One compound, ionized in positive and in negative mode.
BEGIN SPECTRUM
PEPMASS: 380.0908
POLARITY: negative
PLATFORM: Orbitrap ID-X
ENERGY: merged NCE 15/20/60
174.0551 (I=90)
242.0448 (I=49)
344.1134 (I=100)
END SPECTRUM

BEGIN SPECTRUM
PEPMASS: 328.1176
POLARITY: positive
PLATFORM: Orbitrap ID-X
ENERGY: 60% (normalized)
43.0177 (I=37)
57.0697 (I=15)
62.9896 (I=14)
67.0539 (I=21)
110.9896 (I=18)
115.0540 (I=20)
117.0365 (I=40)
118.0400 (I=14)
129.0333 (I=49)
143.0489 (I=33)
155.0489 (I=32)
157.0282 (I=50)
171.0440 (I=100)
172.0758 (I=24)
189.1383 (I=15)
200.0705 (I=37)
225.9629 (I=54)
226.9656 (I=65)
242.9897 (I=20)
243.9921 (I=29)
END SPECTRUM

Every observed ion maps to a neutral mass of 345.1214 from 380.0908 as [M+Cl]-; 345.1209 from 328.1176 as [M+H-H2O]+.
Which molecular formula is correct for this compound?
C18H19NO6
For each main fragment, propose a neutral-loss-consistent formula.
from the [M+H-H2O]+ precursor, 200.0705 C12H10NO2+, 171.0440 C11H7O2+, 155.0489 C11H7O+, 129.0333 C9H5O+, 43.0177 C2H3O+
Q: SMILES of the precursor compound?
O(CC1CCCO1)C(=O)C1=C(C)NC2(O)c3ccccc3C(=O)C12O
